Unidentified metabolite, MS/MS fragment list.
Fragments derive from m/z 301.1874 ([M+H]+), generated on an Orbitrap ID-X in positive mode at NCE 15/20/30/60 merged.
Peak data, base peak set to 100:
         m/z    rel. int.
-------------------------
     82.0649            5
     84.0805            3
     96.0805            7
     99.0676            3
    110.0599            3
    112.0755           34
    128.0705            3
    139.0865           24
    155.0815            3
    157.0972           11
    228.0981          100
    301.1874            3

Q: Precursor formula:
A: C13H25N4O4+
Q: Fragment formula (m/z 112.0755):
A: C6H10NO+
Q: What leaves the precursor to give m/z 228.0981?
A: C4H11N
Q: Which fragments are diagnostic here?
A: 84.0805 = tetrahydropyridinium (piperidine type)
Q: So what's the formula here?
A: C13H24N4O4
Q: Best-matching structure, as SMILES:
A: CCCCNC(=O)NC(=O)CN1CCCC(O)(C(N)=O)C1
